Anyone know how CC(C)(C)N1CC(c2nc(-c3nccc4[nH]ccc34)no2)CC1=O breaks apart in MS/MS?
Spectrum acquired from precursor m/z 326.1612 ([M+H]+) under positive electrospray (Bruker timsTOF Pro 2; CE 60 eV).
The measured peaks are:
strong (30-100%) | 117.0453, 159.0669
medium (5-30%) | 84.0452, 144.0560, 160.0506
weak (0-5%) | 90.0346, 143.0481
CCS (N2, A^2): 183.3
